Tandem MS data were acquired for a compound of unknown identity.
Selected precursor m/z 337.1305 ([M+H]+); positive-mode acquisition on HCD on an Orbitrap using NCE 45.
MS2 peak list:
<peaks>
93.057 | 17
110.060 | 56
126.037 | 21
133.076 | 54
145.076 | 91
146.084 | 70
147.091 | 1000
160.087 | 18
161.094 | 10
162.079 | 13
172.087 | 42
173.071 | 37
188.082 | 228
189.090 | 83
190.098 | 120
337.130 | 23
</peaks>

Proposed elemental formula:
C18H16N4O3
Compound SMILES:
Cc1ccn2c(C(=O)NN=Cc3ccc4c(c3)OCO4)c(C)nc2c1
